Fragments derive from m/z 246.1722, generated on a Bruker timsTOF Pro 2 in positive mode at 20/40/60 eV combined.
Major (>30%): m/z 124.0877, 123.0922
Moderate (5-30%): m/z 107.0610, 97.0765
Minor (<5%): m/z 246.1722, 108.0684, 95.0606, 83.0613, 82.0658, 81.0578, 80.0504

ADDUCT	[M+H]+
FORMULA	C13H19N5
PRECURSOR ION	C13H20N5+
NAME	N-[1-(1,5-dimethyl-1H-pyrazol-4-yl)ethyl]-3,6-dimethylpyrazin-2-amine
SMILES	Cc1cnc(C)c(NC(C)c2cnn(C)c2C)n1
